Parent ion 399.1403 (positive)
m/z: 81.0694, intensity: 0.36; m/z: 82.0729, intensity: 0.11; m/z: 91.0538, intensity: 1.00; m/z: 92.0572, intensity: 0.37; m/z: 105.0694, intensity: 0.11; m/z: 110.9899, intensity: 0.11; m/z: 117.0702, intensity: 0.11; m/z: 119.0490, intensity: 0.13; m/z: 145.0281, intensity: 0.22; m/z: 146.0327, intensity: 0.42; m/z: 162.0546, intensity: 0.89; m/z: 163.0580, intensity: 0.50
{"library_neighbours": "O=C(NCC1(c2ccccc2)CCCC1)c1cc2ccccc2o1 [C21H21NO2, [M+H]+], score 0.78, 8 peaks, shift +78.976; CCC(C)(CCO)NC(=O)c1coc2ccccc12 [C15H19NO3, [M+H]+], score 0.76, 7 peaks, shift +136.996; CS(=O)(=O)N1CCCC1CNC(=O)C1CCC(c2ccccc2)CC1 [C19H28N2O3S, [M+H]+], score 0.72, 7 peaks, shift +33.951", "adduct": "[M+Na]+", "formula": "C20H24O7", "fragments": "145.0281 C9H5O2+, 91.0538 C7H7+, 81.0694 C6H9+", "smiles": "CCOC(=O)C(Oc1ccccc1OC)C(O)c1ccc(OC)c(OC)c1", "instrument": "Orbitrap ID-X", "collision_energy": "45% (normalized)"}
